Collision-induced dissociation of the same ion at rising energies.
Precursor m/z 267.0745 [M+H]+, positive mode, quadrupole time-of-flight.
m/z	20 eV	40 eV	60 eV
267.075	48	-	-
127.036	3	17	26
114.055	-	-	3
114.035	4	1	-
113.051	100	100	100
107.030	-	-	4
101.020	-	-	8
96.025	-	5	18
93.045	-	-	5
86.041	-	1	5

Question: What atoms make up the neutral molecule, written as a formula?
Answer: C13H9F3N2O
Question: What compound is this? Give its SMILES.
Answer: O=C(Cc1ccc(F)c(F)c1)Nc1ccncc1F
